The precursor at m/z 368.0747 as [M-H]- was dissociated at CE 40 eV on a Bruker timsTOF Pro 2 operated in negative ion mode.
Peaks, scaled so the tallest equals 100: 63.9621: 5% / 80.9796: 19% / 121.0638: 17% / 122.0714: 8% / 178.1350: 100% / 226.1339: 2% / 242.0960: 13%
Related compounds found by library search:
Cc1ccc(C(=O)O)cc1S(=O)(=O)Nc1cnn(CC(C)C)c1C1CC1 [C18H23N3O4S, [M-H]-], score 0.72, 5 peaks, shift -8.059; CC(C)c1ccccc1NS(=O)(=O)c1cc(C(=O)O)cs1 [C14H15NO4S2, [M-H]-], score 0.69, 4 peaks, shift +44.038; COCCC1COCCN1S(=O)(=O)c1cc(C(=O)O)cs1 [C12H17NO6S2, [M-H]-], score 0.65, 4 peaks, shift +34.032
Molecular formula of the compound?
C15H19N3O4S2
Identified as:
5-{[5-cyclopropyl-1-(2-methylpropyl)-1H-pyrazol-4-yl]sulfamoyl}thiophene-3-carboxylic acid
Structure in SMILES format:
CC(C)Cn1ncc(NS(=O)(=O)c2cc(C(=O)O)cs2)c1C1CC1
